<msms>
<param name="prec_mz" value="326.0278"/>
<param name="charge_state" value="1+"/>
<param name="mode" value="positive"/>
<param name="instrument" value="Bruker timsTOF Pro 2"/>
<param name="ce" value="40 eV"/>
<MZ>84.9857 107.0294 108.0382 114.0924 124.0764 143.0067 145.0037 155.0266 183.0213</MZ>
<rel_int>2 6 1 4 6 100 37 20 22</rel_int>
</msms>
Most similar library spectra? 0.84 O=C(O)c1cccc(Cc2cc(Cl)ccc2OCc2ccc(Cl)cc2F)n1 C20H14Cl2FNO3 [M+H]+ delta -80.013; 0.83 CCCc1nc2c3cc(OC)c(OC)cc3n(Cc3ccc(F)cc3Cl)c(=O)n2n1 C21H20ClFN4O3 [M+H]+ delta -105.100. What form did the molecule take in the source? [M+H]+. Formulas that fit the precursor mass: C8H10F2N5O3PS (-1.5 ppm), C12H9ClFN5OS (+1.5 ppm), C11H11Cl2F2N3O2 (+2.7 ppm), C8H17ClFNO5S2 (-4.8 ppm), C15H8ClN5S (+5.0 ppm); 92 CHNOPSFCl formulas within 10 ppm. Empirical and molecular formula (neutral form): C12H9ClFN5OS. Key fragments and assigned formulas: 183.0213 C5H5N5OS+; 107.0294 C7H4F+. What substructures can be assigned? thioether, benzene ring, aryl fluoride, aryl chloride. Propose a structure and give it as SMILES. Cc1nn2c(SCc3cc(Cl)ccc3F)nnc2nc1O.
